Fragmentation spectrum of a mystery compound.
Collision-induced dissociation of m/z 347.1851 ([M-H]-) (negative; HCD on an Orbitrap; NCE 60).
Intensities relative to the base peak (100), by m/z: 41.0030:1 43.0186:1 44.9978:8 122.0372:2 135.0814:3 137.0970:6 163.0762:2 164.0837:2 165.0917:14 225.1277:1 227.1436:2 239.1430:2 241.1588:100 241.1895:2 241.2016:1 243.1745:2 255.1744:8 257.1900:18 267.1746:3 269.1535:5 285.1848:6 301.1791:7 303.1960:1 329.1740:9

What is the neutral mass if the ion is [M-H]-? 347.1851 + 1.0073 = 348.1924 Da.
With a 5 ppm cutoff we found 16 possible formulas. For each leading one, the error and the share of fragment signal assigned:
C13H25FN6O4 +0.7 ppm, 94%
C14H29N4O4P -0.8 ppm, 97%
C15H29ClN4O3 -1.3 ppm, 97%
C10H26F2N6O5 -2.6 ppm, 85%
C20H28O5 -3.7 ppm, 98%
Highest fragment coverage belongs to C20H28O5, which deviates by -3.7 ppm and has RDBE 7.
How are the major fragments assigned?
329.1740 C20H25O4-, loss of water (H2O)
301.1791 C19H25O3-, loss of formic acid (or H2O + CO) (CH2O2)
257.1900 C18H25O-, loss of C2H2O4
255.1744 C18H23O-, loss of C2H4O4
241.1588 C17H21O-, loss of C3H6O4
165.0917 C10H13O2-, loss of C10H14O3
44.9978 CHO2-, loss of C19H26O3
Substructure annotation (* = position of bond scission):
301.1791 *C12CC(=C)C(CCC1C1(C)CCCC3(C)C(=O)OC(O)C31)C2
165.0917 *C1CCC2CC1(C(=O)O)CC2=C
Into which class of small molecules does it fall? Lipids and lipid-like molecules > Prenol lipids > Terpene lactones
Answer: C20H28O5, C12(C)CCCC(C)(C3CCC4CC3(C(=O)O)CC4=C)C1C(O)OC2=O
